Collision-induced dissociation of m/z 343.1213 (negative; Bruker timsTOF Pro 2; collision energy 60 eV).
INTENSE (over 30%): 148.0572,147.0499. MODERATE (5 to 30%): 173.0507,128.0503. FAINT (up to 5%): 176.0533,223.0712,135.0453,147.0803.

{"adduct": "[M-H]-", "formula": "C17H17FN4O3", "smiles": "Cc1nnc(C2CN(C(=O)c3cc4c(C)cc(F)cc4[nH]3)CCO2)o1"}
